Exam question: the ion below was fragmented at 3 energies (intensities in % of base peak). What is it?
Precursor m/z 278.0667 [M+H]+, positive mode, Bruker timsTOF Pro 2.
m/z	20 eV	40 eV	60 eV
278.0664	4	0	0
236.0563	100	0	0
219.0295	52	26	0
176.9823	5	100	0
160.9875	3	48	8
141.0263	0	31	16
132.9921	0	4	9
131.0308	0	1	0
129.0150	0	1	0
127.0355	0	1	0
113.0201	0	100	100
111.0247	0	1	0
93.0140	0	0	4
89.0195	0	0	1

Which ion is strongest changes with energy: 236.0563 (C9H12F2NO2S+) at the low end, 113.0201 (C6H3F2+) at the high end.
Fragments	236.0563 C9H12F2NO2S+; 219.0295 C9H9F2O2S+; 176.9823 C6H3F2O2S+; 160.9875 C6H3F2OS+; 113.0201 C6H3F2+
Formula	C11H13F2NO3S
Smiles	CC(=O)NCCCS(=O)(=O)c1ccc(F)c(F)c1
Name	N-[3-(3,4-difluorobenzenesulfonyl)propyl]acetamide
